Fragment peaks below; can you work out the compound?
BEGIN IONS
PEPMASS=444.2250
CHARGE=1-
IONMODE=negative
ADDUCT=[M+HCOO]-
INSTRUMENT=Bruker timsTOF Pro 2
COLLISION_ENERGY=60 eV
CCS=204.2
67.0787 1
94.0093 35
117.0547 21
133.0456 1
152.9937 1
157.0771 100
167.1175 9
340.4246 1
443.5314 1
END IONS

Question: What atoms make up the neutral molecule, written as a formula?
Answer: C21H29N5O3
Question: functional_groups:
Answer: amide, alcohol, urea, benzene ring, piperidine, pyrazole
Question: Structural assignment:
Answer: Cc1nn(-c2ccccc2)cc1CNC(=O)N1CCCC(O)(CC(=O)N(C)C)C1
